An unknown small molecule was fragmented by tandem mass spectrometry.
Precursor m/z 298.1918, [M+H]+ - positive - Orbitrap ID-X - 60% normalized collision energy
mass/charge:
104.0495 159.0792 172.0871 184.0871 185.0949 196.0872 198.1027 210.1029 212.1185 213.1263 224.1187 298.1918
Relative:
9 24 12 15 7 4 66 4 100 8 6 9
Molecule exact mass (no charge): 297.1841
Annotate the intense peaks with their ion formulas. 212.1185 C13H14N3+; 198.1027 C12H12N3+; 159.0792 C9H9N3+
Lost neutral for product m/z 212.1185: C5H10O
Chemical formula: C18H23N3O
DBE: 9
Top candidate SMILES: C1CCn2c(-c3ccccc3)nnc2C(C2CCOCC2)C1
